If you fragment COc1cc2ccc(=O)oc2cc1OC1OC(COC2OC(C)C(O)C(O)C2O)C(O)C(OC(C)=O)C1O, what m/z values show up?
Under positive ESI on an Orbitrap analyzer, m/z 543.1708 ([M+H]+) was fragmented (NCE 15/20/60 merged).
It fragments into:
over 30% at m/z 193.050 [C10H9O4+].
5 to 30% at m/z 133.028 [C8H5O2+]; 178.026 [C9H6O4+]; 397.114 [C18H21O10+].
up to 5% at m/z 71.049 [C4H7O+]; 85.028 [C4H5O2+]; 129.055 [C6H9O3+]; 137.060 [C8H9O2+]; 145.050 [C6H9O4+]; 165.055 [C9H9O3+].
